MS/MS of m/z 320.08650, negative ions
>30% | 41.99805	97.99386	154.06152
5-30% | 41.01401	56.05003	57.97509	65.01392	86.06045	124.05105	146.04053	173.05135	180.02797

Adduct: [M-H]-
Formula: C15H16FN3O2S
Precursor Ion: C15H15FN3O2S-
Smiles: C1COCCN1C(=O)Nc1ncc(Cc2cccc(F)c2)s1
Instrument: Orbitrap ID-X
Collision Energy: 60% (normalized)
